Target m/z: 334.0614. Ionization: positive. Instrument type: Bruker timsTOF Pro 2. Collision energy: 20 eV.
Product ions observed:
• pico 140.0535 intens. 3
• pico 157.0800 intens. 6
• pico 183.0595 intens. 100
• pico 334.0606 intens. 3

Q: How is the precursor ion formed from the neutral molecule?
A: [M+H]+
Q: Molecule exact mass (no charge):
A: 333.0530
Q: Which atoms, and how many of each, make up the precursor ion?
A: C11H14F2N5OS2+
Q: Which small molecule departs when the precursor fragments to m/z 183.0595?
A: C3H3F2N3S
Q: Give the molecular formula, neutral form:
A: C11H13F2N5OS2
Q: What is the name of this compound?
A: 3-[5-(difluoromethyl)-1,3,4-thiadiazol-2-yl]-1-[2-(5-methyl-1,3-thiazol-2-yl)propyl]urea
Q: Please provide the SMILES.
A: Cc1cnc(C(C)CNC(=O)Nc2nnc(C(F)F)s2)s1
